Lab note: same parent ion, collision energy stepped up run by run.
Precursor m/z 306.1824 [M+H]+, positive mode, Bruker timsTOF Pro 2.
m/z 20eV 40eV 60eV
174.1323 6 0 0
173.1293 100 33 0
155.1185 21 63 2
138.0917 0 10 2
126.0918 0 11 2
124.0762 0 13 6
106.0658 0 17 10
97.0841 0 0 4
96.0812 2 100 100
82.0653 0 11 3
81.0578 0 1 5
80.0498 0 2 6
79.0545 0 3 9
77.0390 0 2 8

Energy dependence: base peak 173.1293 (C8H17N2O2+) at low CE -> 96.0812 (C6H10N+) at high CE.
FORMULA	C16H23N3O3
SMILES	[nH]1ccc(C2CC2)c1C(=O)N1CCCC(O)(CC(=O)NC)C1
